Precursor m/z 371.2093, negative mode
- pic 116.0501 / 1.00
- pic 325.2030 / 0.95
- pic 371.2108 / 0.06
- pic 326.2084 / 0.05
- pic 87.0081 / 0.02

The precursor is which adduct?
[M+HCOO]-
Best-fit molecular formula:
C19H26N4O
Q: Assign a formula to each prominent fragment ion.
325.2030 C19H25N4O-, 116.0501 C8H6N-
Losses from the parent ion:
CH2O2 (formic acid from the adduct) to 325.2030
Any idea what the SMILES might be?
N(CCc1cccc(C#N)c1)C(=O)N1CC2CCCN2CC1CC
Instrument:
Bruker timsTOF Pro 2
Energy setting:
20/40/60 eV combined
CCS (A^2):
193.1
